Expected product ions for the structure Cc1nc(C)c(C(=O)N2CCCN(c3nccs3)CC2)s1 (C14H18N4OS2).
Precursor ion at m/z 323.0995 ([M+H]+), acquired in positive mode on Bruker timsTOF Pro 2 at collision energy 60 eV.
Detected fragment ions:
dominant | 70.9958; 112.0220 [C5H6NS+]; 140.0171 [C6H6NOS+]
intermediate | 113.0207
